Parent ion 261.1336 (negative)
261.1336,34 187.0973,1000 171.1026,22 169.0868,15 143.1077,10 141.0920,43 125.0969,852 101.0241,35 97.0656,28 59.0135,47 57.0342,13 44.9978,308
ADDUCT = [M+HCOO]-
NEUTRAL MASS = 216.1362
FORMULA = C11H20O4
FRAGMENTS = 187.0973 C9H15O4-, 141.0920 C8H13O2-, 125.0969 C8H13O-, 101.0241 C4H5O3-, 59.0135 C2H3O2-, 44.9978 CHO2-
DIAGNOSTIC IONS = 59.0135 = acetate or sugar cross-ring ion
CLASS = Fatty alcohols
SMILES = CCCCCC(O)C1CC(CO)OC1=O
INSTRUMENT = Orbitrap ID-X
COLLISION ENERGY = NCE 30
